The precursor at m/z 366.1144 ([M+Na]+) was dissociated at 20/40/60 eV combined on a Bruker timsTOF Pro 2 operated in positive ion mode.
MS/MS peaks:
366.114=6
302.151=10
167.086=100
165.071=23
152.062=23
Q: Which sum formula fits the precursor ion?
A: C19H21NNaO3S+
Q: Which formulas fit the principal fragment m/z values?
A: 167.086 C13H11+
Q: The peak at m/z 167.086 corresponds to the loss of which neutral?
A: C6H10NNaO3S
Q: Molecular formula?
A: C19H21NO3S
Q: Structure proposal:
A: O=C(CS(=O)(=O)C(c1ccccc1)c1ccccc1)N1CCCC1
